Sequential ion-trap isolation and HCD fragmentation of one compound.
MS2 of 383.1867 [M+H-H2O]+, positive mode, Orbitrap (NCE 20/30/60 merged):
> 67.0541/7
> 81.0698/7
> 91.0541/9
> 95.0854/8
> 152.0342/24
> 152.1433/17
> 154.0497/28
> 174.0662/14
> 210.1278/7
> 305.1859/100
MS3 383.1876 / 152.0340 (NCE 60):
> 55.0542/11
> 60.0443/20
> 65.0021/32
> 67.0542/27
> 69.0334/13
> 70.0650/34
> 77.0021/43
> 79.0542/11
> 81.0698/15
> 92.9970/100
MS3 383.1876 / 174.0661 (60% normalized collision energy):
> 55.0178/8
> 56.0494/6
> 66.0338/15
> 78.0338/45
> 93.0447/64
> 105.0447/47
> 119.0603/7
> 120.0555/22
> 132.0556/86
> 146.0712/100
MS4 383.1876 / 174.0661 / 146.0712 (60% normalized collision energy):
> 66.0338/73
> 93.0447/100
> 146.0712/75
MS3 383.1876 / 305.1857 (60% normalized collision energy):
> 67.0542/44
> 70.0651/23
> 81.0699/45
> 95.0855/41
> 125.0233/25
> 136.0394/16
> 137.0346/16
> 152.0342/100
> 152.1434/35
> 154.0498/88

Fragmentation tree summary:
C24H23N4O+, minus C15H15N gives C9H8N3O+, minus CO gives C8H8N3+
Empirical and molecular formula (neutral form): C24H24N4O2. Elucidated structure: O=C(CCc1nc2ncccc2[nH]1)N(Cc1ccccc1)CC(O)c1ccccc1.
